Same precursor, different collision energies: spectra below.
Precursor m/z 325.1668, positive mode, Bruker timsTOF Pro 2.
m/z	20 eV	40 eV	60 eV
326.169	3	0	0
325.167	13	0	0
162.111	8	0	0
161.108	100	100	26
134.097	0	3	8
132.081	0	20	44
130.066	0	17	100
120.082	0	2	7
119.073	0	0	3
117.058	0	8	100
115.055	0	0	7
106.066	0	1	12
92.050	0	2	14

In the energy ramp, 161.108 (C10H13N2+) starts as the base peak and 117.058 (C8H7N+) ends as it.
{"adduct": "[M+H]+", "fragments": "161.108 C10H13N2+, 132.081 C9H10N+, 130.066 C9H8N+, 117.058 C8H7N+, 106.066 C7H8N+, 92.050 C6H6N+", "formula": "C18H20N4O2", "smiles": "Cc1cc(-c2nnc(CN3CCC(c4cccnc4)C3)o2)c(C)o1"}
